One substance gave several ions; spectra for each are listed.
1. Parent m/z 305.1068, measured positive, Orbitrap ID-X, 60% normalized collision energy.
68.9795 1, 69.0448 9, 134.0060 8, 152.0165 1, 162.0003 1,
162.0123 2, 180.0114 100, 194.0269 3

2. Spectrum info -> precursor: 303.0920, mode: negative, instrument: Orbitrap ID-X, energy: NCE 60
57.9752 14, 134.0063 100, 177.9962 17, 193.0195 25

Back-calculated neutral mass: 304.0995 from 305.1068 as [M+H]+, 304.0993 from 303.0920 as [M-H]-.
Assigned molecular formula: C14H16N4O2S. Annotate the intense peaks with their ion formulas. from the [M+H]+ precursor, 180.0114 C8H6NO2S+; 134.0060 C7H4NS+; 69.0448 C3H5N2+. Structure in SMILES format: COC(=O)c1cc2cc(CNCCn3ccnc3)sc2[nH]1.
